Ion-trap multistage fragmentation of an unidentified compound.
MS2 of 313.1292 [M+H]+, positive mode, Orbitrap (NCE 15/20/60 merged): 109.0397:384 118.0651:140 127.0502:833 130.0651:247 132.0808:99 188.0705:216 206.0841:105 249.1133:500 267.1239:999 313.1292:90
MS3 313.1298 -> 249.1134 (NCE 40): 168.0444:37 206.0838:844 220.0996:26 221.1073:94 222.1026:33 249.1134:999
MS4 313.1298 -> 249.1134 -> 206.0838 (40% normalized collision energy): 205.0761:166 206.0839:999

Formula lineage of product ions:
C16H17N4O3+ -(CH4O3)-> C15H13N4+ -(CH3N2)-> C14H10N2+
1. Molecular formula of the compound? C16H16N4O3
2. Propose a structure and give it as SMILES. Cc1cc(C(=O)NC(Cc2c[nH]c3ccccc23)C(=O)O)n[nH]1
